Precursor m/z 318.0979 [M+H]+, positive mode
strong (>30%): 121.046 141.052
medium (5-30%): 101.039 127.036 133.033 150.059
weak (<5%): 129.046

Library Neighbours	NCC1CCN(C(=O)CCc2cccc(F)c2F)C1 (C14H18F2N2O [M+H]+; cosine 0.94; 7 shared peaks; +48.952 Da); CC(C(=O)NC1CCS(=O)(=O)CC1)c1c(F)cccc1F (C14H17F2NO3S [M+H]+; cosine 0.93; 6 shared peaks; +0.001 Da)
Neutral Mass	317.0897
Candidate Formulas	C14H17F2NO3S (+2.8 ppm), C10H16F4N3O2P (-3.2 ppm), C11H24ClNO3S2 (+6.3 ppm); 54 CHNOPSFCl formulas within 10 ppm
Formula	C14H17F2NO3S
Precursor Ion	C14H18F2NO3S+
Rdbe	6
Smiles	O=C(CCc1cc(F)ccc1F)NCC1CCS(=O)(=O)C1
Instrument	Bruker timsTOF Pro 2
Collision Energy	40 eV
Ccs	166.4
